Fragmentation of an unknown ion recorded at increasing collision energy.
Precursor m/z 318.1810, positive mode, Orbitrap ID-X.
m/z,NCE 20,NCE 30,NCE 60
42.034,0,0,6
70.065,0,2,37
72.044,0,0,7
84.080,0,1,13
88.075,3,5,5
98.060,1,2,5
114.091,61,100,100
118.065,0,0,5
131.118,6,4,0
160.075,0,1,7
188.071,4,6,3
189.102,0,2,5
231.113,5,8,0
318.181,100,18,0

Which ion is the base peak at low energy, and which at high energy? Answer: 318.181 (C17H24N3O3+) and 114.091 (C6H12NO+), respectively.
ADDUCT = [M+H]+
FRAGMENTS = 114.091 C6H12NO+; 84.080 C5H10N+; 70.065 C4H8N+
FORMULA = C17H23N3O3
SMILES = Cc1ccc(N2C(=O)CC(NCCN3CCOCC3)C2=O)cc1
